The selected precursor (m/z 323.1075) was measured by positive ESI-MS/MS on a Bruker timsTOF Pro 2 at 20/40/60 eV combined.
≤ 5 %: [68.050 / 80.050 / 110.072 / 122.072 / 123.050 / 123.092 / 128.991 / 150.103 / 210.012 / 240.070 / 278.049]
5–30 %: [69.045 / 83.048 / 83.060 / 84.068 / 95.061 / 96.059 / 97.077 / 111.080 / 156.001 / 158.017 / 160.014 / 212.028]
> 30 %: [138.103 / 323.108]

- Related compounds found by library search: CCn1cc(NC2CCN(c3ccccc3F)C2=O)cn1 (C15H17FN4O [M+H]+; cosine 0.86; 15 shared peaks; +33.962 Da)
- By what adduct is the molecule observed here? [M+H]+
- Formulas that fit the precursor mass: C15H16ClFN4O (+1.7 ppm), C13H20FO6P (+6.4 ppm), C10H19ClN6O2S (+7.3 ppm); 68 CHNOPSFCl formulas within 10 ppm
- Anyone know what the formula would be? C15H16ClFN4O
- Peak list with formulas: 158.017 C7H6ClFN+, 97.077 C5H9N2+, 95.061 C5H7N2+, 83.060 C4H7N2+, 69.045 C3H5N2+
- Rings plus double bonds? 9
- List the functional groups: lactam; benzene ring; pyrazole; aryl fluoride; aryl chloride
- Molecular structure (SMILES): CCn1cc(NC2CCN(c3ccc(F)c(Cl)c3)C2=O)cn1
